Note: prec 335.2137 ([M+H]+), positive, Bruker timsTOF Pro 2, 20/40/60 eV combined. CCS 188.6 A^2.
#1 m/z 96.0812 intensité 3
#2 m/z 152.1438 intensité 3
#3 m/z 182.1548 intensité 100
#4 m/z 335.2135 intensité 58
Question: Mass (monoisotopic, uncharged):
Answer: 334.2057
Question: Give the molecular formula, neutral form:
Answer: C19H27FN2O2
Question: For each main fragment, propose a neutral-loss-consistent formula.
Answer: 182.1548 C11H20NO+, 96.0812 C6H10N+
Question: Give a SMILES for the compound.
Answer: O=C(CCN1CCC(C2CCOCC2)CC1)Nc1ccccc1F
